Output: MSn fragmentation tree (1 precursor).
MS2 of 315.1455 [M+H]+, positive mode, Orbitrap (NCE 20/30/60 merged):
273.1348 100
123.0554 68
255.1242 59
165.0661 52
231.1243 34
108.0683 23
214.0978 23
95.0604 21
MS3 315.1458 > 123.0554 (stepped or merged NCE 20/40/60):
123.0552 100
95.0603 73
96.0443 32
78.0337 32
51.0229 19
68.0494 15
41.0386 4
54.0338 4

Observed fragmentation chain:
C16H19N4O3+ -(C10H12N2O2)-> C6H7N2O+
What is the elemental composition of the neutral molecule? C16H18N4O3. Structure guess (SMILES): CC(=O)Nc1ccc(Oc2ccc(NC(C)=O)c(N)c2)cc1N.
